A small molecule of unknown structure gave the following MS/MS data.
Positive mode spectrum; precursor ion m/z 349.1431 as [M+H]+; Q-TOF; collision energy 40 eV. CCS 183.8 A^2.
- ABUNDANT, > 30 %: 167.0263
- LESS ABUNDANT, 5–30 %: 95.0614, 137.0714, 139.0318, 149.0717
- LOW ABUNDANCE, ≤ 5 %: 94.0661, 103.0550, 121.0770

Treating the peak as [M+H]+ leaves a neutral of 349.1431 - 1.0073 = 348.1358 Da.
Accurate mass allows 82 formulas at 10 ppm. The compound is C17H21ClN4O2 (+1.5 ppm, 9 rings plus double bonds).
Identify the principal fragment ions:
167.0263 C9H8ClO+, loss of C8H14N4O
149.0717 C8H9N2O+, loss of C9H13ClN2O
139.0318 C8H8Cl+, loss of C9H14N4O2
137.0714 C7H9N2O+, loss of C10H13ClN2O
95.0614 C5H7N2+, loss of C12H15ClN2O2
Substructures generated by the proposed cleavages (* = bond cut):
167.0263 *C(=O)c1cc(C)c(C)cc1Cl
149.0717 *CC(Cc1cnn(C)c1)C(*)=O
139.0318 *c1cc(C)c(C)cc1Cl
137.0714 *C(=O)C(*)Cc1cnn(C)c1
Identified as Cc1cc(Cl)c(C(=O)NCC(Cc2cnn(C)c2)C(N)=O)cc1C (molecular formula C17H21ClN4O2).
